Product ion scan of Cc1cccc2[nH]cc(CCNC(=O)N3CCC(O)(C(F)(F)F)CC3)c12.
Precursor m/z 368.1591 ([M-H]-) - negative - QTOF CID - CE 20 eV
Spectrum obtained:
strong (>30%): 324.135 [C16H17F3N3O-]
medium (5-30%): 280.145 [C17H18N3O-] 325.144
weak (<5%): 280.137 325.133 368.155
Ion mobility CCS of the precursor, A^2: 188.3
